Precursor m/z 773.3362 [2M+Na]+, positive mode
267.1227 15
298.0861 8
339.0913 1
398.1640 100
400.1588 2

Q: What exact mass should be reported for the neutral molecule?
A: 375.1729
Q: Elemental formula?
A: C18H25N5O2S
Q: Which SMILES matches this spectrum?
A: Cc1ccccc1-n1c(SCC(=O)NC(C)C)nnc1N1CCOCC1
Q: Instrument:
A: Bruker timsTOF Pro 2
Q: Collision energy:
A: 60 eV
Q: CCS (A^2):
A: 280.4
